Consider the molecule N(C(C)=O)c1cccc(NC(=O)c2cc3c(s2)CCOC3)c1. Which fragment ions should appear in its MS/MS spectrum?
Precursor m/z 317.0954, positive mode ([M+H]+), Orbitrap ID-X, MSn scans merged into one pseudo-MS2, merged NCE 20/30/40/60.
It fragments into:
strong (>30%): 137.0054 [C7H5OS+] 245.0742 [C13H13N2OS+] 177.0658 [C9H9N2O2+] 167.0161 [C8H7O2S+] 135.0552 [C7H7N2O+] 65.0385
medium (5-30%): 109.0105 [C6H5S+] 317.0954 [C16H17N2O3S+] 123.0261 [C7H7S+] 93.0572 [C6H7N+] 141.0367 [C7H9OS+] 111.0261 [C6H7S+] 227.0638 [C13H11N2S+] 92.0493 [C6H6N+] 230.0509 [C12H10N2OS+] 287.0851 [C15H15N2O2S+] 113.0418 [C6H9S+] 211.0867 212.0945 299.0851 [C16H15N2O2S+]
